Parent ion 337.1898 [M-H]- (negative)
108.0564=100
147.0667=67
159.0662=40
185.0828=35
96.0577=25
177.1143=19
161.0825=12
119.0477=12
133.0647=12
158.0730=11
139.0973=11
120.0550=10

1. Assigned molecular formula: C17H22N8
2. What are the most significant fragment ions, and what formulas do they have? 185.0828 C10H9N4-; 177.1143 C9H13N4-; 161.0825 C8H9N4-; 159.0662 C8H7N4-; 147.0667 C7H7N4-; 119.0477 C6H5N3-; 108.0564 C5H6N3-; 96.0577 C4H6N3-
3. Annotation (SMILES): Cc1nnc(C2CN(C)CC23CN(c2nnc(C)c(C)c2C#N)C3)[nH]1
4. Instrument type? Bruker timsTOF Pro 2
5. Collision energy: 40 eV
6. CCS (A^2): 180.9
